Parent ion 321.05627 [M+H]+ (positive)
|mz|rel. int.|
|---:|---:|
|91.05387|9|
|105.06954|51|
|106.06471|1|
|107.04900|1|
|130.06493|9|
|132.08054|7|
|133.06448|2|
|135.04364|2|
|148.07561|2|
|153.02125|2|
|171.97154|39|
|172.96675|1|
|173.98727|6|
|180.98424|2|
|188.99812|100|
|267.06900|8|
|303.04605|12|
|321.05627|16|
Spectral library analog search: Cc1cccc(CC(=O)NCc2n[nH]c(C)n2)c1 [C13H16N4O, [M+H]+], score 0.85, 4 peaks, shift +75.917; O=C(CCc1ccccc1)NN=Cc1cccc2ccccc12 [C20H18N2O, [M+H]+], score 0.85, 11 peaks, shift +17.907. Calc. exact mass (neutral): 320.0483. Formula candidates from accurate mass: C10H11F2N4O4P (+1.2 ppm), C16H14Cl2N2O (+2.1 ppm), C15H14ClN2O2P (+2.7 ppm), C7H12F4N6S2 (-3.5 ppm); 48 CHNOPSFCl formulas within 5 ppm. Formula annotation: C16H14Cl2N2O. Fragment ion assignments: 188.99812 C7H7Cl2N2+, 171.97154 C7H4Cl2N+, 105.06954 C8H9+. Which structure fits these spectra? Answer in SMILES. O=C(CCc1ccccc1)NN=Cc1cccc(Cl)c1Cl. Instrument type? Orbitrap ID-X. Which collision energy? NCE 30%.
